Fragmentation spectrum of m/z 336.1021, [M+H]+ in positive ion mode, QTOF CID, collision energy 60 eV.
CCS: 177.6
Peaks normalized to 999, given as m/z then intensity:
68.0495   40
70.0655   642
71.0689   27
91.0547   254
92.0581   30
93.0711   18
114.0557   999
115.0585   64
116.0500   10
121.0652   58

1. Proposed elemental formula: C15H17N3O4S
2. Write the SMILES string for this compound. COc1ccccc1Cc1nnc(SCCN2CCOC2=O)o1
3. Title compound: 3-[2-({5-[(2-methoxyphenyl)methyl]-1,3,4-oxadiazol-2-yl}sulfanyl)ethyl]-1,3-oxazolidin-2-one
